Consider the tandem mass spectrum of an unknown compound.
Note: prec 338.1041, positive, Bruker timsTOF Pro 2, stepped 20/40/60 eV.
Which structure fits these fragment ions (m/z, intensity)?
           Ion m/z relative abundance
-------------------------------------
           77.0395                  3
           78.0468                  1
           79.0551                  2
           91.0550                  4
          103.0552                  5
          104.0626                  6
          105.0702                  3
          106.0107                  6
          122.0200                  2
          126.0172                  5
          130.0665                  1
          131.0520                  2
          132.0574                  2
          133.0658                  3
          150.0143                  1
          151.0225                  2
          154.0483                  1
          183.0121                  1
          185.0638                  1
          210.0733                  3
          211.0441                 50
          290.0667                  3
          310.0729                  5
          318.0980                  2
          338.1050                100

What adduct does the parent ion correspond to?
[M+H]+
Uncharged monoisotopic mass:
337.0959
Exercise: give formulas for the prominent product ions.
310.0729 C12H15F3NO3S+; 290.0667 C12H14F2NO3S+; 211.0441 C10H11O3S+; 126.0172 C3H3F3NO+; 106.0107 C3H2F2NO+
Which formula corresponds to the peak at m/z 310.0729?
C12H15F3NO3S+
Best-fit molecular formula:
C14H18F3NO3S
SMILES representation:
CCc1ccc(C(=O)N(CC)CC(F)(F)F)cc1S(C)(=O)=O
